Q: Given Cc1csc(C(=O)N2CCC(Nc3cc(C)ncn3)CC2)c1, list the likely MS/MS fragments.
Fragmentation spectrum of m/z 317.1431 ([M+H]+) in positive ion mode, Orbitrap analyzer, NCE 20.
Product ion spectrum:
LOW, below 5%: 208.079
MID, 5-30%: 125.006
HIGH, above 30% of base peak: 317.143
